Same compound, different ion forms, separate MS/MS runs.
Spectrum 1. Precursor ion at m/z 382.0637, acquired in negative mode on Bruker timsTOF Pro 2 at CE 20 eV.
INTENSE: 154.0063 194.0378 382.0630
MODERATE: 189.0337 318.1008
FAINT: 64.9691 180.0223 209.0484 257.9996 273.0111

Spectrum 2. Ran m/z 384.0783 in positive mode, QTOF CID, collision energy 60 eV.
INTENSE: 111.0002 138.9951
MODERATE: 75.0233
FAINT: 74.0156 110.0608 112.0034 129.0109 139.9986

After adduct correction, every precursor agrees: 383.0710 from 382.0637 as [M-H]-; 383.0710 from 384.0783 as [M+H]+.
Formula: C16H18ClN3O4S
Fragments: from the [M+H]+ precursor, 138.9951 C7H4ClO+; 111.0002 C6H4Cl+; 75.0233 C6H3+; 74.0156 C6H2+
Smiles: CCc1cc(CNS(=O)(=O)C2CN(C(=O)c3cccc(Cl)c3)C2)on1
Name: 1-(3-chlorobenzoyl)-N-[(3-ethyl-1,2-oxazol-5-yl)methyl]azetidine-3-sulfonamide
